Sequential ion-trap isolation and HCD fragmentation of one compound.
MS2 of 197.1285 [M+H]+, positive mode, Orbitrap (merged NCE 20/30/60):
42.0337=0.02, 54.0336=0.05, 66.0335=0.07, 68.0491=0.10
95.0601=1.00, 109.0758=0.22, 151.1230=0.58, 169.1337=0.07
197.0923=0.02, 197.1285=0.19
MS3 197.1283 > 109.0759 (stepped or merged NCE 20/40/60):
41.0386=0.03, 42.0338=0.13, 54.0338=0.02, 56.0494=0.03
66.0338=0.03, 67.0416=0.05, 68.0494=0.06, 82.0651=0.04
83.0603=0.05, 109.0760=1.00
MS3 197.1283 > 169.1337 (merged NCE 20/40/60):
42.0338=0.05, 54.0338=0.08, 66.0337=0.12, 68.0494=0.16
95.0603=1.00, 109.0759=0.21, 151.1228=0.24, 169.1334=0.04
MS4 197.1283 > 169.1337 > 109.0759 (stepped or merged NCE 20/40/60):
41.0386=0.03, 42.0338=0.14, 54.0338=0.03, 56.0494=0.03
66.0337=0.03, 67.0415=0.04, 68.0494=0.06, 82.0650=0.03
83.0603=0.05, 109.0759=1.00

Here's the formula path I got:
C10H17N2O2+ -(CO)-> C9H17N2O+ -(C3H8O)-> C6H9N2+
1. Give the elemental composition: C10H16N2O2
2. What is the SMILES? CC(C)(C)Cc1cn[nH]c1CC(=O)O
